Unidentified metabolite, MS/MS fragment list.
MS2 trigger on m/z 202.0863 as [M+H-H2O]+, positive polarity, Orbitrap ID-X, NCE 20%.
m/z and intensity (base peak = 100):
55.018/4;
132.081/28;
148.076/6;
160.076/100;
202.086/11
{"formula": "C12H13NO3", "groups": "carboxylic acid, lactam, benzene ring", "name": "3-(2-oxo-1,2,3,4-tetrahydroquinolin-1-yl)propanoic acid", "smiles": "O=C(O)CCN1C(=O)CCc2ccccc21"}
